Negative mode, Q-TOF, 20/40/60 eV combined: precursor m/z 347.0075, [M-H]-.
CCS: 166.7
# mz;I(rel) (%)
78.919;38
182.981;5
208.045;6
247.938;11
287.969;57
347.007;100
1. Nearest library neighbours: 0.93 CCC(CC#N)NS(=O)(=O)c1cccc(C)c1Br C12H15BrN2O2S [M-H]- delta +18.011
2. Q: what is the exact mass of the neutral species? 348.0143
3. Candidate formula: C12H17BrN2O3S
4. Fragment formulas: 287.969 C10H11BrNO2S-; 247.938 C7H7BrNO2S-; 78.919 Br-
5. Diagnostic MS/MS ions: 78.919 = bromide
6. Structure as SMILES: Cc1ccc(S(=O)(=O)NC(C)(C)CC(N)=O)c(Br)c1
7. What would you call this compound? 3-(2-bromo-4-methylbenzenesulfonamido)-3-methylbutanamide
